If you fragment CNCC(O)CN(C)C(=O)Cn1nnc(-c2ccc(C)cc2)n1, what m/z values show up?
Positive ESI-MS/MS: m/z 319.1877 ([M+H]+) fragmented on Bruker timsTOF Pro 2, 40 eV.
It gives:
- BIG PEAKS [above 30% of base peak]: 70.065 97.076 113.071 118.065 128.118 129.103 143.118 156.114
CCS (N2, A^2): 180.4
